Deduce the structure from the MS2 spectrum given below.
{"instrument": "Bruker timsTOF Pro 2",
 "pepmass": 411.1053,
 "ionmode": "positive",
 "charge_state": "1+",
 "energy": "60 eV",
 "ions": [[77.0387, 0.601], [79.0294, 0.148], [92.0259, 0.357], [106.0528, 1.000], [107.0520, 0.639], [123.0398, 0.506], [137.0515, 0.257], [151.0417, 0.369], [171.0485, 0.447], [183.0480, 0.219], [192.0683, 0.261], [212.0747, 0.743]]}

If [M+H]+ is correct, the neutral compound is 411.1053 - 1.0073 = 410.0980 Da.
Taking C16H16F2N6O3S from the 235 candidates at 10 ppm (+1.8 ppm error, RDBE 11).
Interpreting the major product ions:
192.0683 C8H7FN5+, loss of C8H10FNO3S
183.0480 C7H5F2N4+, loss of C9H12N2O3S
151.0417 C6H4FN4+, loss of C10H13FN2O3S
77.0387 C6H5+, loss of C10H12F2N6O3S; phenyl
Portions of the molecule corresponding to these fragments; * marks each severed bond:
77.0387 *c1ccc(*)cc1
The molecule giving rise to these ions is COc1ccc(S(=O)(=O)N2CC(Nc3ccc4nnc(C(F)F)n4n3)C2)cc1 (C16H16F2N6O3S).
